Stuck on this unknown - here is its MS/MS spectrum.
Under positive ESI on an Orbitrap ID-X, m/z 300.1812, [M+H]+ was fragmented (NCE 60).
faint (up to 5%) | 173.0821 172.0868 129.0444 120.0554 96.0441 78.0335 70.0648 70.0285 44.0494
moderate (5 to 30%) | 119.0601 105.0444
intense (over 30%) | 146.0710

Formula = C16H21N5O
Smiles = N#Cc1cccnc1N1CCN(C(=O)NCC2CCC2)CC1
